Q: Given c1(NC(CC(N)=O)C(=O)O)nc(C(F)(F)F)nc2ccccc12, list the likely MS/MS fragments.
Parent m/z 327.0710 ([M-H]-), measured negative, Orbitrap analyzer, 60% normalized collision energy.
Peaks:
- Abundant (30-100%): 142.040 212.043
- Less abundant (5-30%): 41.998 58.029 68.995
- Low abundance (0-5%): 70.029
